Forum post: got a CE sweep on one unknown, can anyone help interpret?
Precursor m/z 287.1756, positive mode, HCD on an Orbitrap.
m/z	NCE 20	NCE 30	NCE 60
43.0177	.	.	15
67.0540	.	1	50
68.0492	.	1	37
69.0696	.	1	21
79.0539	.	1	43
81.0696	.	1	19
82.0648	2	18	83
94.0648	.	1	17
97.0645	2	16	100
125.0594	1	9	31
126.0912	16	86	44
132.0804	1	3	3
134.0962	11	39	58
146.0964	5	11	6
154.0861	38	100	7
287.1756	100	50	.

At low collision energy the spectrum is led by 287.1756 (C17H23N2O2+); at high energy, 97.0645 (C6H9O+) takes over.
ADDUCT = [M+H]+
FRAGMENTS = 154.0861 C8H12NO2+; 146.0964 C10H12N+; 134.0962 C9H12N+; 126.0912 C7H12NO+; 125.0594 C7H9O2+; 97.0645 C6H9O+; 94.0648 C6H8N+; 82.0648 C5H8N+
FORMULA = C17H22N2O2
NAME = rac-2-[(3aR,7aR)-octahydropyrano[3,4-c]pyrrole-3a-carbonyl]-1,2,3,4-tetrahydroisoquinoline
SMILES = O=C(N1CCc2ccccc2C1)C12CNCC1CCOC2
